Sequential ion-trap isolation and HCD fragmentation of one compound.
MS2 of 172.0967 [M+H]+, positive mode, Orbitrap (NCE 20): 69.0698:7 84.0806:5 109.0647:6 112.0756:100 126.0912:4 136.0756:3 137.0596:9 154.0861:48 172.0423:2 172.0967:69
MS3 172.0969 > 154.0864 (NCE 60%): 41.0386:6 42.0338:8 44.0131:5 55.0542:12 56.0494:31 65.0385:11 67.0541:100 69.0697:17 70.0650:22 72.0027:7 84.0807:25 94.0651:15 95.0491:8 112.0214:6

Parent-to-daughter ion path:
C8H14NO3+ -(H2O)-> C8H12NO2+
{"formula": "C8H13NO3", "name": "2-(7-oxoazepan-2-yl)acetic acid", "smiles": "O=C(O)CC1CCCCC(=O)N1"}
